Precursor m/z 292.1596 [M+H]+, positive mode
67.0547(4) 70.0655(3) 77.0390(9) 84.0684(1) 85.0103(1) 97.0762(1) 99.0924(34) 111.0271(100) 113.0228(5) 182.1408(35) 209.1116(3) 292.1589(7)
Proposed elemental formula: C14H21N5S. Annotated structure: CC(c1ccsc1)N1CCN(Cc2ncnn2C)CC1. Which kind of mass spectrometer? Bruker timsTOF Pro 2. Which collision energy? 20/40/60 eV combined. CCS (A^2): 163.5.
